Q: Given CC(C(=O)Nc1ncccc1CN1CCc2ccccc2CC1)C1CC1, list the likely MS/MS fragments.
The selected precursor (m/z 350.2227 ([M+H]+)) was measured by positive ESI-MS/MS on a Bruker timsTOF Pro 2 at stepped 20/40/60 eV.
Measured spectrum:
80.050=108(C5H6N+)  92.050=61(C6H6N+)  107.061=654(C6H7N2+)  109.076=54(C6H9N2+)  133.040=51(C7H5N2O+)  147.056=40(C8H7N2O+)  147.092=85(C9H11N2+)  148.113=133(C10H14N+)  175.123=84(C11H15N2+)  203.118=647(C12H15N2O+)  254.165=97(C16H20N3+)  350.223=999(C22H28N3O+).
